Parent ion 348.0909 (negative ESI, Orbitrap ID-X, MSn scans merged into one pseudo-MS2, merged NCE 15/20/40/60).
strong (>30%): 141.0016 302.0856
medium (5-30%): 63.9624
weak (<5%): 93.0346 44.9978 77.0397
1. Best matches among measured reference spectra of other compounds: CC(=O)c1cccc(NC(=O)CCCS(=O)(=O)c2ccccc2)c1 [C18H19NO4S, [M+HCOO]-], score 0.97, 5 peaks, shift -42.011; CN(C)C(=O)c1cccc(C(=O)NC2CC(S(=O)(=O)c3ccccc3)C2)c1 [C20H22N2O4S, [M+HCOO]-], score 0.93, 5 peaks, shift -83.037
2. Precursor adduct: [M+HCOO]-
3. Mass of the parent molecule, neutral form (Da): 303.0929
4. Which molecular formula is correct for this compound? C16H17NO3S
5. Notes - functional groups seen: amide, sulfone, benzene ring
6. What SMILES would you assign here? Cc1ccccc1NC(=O)CCS(=O)(=O)c1ccccc1
